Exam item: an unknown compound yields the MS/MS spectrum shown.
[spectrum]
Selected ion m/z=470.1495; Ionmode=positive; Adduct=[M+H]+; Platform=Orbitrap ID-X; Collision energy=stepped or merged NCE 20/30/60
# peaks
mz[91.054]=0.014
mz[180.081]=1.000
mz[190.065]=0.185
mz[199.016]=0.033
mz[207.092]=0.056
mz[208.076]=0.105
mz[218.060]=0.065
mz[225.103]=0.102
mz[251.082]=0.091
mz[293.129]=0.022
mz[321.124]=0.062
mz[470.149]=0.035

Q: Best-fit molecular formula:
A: C22H20F5N3O3
Q: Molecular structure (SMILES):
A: FC(F)(F)C(F)(F)CNC(=O)C(C)(C)C(=O)NC1C(=O)Nc2ccccc2-c2ccccc21
